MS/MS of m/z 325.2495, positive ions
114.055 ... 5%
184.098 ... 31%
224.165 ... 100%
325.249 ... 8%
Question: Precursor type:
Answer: [M+H]+
Question: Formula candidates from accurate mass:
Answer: C18H32N2O3 (+2.9 ppm), C18H35ClF2 (+8.3 ppm), C13H30F2N6O (-8.3 ppm); 12 CHNOPSFCl formulas within 10 ppm
Question: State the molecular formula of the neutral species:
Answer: C18H32N2O3
Question: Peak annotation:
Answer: 224.165 C13H22NO2+, 184.098 C9H14NO3+, 114.055 C5H8NO2+
Question: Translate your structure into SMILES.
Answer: CC(C1CCCCC1)N(C)C(=O)CCC(=O)N1CCC(O)CC1
Question: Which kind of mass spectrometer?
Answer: Bruker timsTOF Pro 2
Question: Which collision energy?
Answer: 20 eV
Question: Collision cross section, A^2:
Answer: 187.8
